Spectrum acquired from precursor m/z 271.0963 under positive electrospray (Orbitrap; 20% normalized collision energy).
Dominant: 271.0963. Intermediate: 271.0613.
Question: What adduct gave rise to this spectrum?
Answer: [M+H]+
Question: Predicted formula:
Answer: C16H14O4
